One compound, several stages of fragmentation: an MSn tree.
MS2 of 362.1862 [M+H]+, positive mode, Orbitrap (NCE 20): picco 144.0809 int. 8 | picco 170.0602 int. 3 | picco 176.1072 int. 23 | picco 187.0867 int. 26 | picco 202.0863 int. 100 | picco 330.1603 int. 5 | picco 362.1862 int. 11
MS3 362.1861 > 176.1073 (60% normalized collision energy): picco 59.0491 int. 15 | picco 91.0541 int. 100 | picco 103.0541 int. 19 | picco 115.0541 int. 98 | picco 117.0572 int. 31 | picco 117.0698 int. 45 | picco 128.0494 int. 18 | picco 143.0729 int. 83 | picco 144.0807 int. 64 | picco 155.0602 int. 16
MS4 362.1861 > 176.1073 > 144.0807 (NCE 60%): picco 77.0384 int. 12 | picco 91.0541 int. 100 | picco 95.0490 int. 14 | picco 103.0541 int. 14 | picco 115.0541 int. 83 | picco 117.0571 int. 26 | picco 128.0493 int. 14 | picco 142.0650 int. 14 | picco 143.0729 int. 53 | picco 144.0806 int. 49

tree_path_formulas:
C22H24N3O2+ -(C11H10N2O)-> C11H14NO+ -(CH4O)-> C10H10N+
FORMULA	C22H23N3O2
SMILES	COCCn1c(C(=O)NCCc2c[nH]c3ccccc23)cc2ccccc21
